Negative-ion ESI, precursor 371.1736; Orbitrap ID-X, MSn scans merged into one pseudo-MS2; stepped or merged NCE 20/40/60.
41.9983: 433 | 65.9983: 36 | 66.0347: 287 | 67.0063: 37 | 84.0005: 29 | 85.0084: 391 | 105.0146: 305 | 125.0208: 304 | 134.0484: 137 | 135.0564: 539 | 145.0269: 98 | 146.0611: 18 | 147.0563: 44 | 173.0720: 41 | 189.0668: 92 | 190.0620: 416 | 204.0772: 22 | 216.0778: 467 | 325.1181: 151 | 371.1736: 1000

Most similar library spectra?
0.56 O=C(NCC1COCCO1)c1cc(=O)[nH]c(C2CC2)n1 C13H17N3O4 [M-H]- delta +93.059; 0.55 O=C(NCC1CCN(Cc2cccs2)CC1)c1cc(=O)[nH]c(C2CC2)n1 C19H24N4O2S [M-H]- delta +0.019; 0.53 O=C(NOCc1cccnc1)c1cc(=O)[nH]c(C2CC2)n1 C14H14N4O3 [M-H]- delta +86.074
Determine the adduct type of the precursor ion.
[M-H]-
Neutral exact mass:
372.1798
Possible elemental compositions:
C19H24N4O4 (+3.0 ppm), C10H29N8O3PS (-3.3 ppm), C14H30FN2O6P (-4.5 ppm), C11H28N6O6S (+4.8 ppm), C15H30ClFN2O5 (-5.0 ppm); 35 CHNOPSFCl formulas within 5 ppm
What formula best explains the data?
C19H24N4O4
Assigned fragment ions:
216.0778 C11H10N3O2-; 190.0620 C9H8N3O2-; 189.0668 C10H9N2O2-; 147.0563 C8H7N2O-; 135.0564 C7H7N2O-; 134.0484 C7H6N2O-; 66.0347 C4H4N-; 41.9983 CNO-
Proposed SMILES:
O=C(c1cc(=O)[nH]c(C2CC2)n1)N1CC2COCC2(C(=O)N2CCCC2)C1
